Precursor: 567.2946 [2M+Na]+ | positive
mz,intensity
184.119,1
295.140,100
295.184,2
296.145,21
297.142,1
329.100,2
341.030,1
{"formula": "C16H20N2O2", "groups": "amide, methoxy, benzene ring, indole, pyrrolidine", "smiles": "COCCn1c(C(=O)N2CCCC2)cc2ccccc21", "instrument": "Bruker timsTOF Pro 2", "collision_energy": "60 eV", "ccs": "230.1"}
